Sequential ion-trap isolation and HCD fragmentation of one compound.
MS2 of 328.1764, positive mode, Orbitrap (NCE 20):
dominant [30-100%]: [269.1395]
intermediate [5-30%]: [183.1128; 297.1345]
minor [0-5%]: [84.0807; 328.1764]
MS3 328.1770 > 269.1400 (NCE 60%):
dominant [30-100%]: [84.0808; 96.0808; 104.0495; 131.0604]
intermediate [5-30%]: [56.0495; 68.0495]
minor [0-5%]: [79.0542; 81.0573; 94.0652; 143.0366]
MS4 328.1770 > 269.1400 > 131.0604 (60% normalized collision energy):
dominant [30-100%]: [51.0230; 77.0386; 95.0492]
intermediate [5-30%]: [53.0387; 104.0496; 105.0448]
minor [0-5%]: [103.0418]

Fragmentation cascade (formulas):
C17H22N5O2+ -(C2H5NO)-> C15H17N4O+ -(C7H10N2O)-> C8H7N2+
How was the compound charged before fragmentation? [M+H]+. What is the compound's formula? C17H21N5O2. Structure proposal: CNC(=O)C1CCCCN1C(=O)Cn1cnc(-c2ccccc2)n1.
